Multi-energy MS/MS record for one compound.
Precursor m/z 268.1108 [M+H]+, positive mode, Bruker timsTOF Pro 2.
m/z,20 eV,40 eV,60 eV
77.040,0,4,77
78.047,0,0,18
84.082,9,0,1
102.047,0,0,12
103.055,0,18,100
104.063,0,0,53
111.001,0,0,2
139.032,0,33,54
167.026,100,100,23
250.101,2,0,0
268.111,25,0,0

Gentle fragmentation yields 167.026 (C9H8ClO+) as the main ion, while stronger fragmentation makes 103.055 (C8H7+) the main ion.
1. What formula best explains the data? C14H18ClNO2
2. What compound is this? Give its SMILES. Cc1cc(Cl)c(C(=O)N2CCCC2CO)cc1C
